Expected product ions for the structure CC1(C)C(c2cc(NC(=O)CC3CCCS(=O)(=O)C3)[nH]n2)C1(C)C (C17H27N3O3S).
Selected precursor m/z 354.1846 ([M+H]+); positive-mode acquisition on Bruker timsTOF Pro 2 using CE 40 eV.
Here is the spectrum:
Mz 81.071 Int 50 <C6H9+>;
Mz 96.056 Int 36 <C4H6N3+>;
Mz 110.072 Int 44 <C5H8N3+>;
Mz 124.087 Int 54 <C6H10N3+>;
Mz 138.103 Int 24 <C7H12N3+>;
Mz 147.048 Int 283 <C6H11O2S+>;
Mz 163.123 Int 23 <C10H15N2+>;
Mz 165.127 Int 25;
Mz 175.043 Int 98 <C7H11O3S+>;
Mz 180.150 Int 999 <C10H18N3+>;
Mz 246.161 Int 61 <C14H20N3O+>;
Mz 336.175 Int 88 <C17H26N3O2S+>
Collision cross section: 190.8
